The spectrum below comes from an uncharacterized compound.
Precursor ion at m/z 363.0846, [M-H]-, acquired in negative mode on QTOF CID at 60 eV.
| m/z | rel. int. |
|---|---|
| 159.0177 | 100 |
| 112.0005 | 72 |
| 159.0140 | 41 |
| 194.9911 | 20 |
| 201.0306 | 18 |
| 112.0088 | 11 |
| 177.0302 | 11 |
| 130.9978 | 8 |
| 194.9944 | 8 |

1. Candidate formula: C14H16ClF3N4O2
2. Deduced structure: CC(=O)N1CCN(CC(=O)Nc2ncc(C(F)(F)F)cc2Cl)CC1
